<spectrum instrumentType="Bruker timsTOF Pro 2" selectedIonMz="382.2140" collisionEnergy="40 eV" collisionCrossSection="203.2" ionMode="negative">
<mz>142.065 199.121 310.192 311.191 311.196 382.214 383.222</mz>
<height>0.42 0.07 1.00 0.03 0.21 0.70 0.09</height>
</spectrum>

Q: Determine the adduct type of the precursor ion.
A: [M-H]-
Q: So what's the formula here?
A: C22H29N3O3
Q: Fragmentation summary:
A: 310.192 C19H24N3O-; 142.065 C10H8N-
Q: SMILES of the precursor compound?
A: CCOC(=O)N1CCCC(C(=O)N2CCC(c3c[nH]c4ccccc34)CC2)C1
